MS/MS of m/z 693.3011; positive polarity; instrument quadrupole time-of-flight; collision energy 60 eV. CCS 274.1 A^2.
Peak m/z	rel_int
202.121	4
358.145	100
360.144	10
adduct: [2M+Na]+
formula: C18H25NO3S
groups: amide; sulfone; benzene ring
smiles: S(=O)(=O)(CCC(=O)NCCC1=CCCCC1)c1ccc(C)cc1
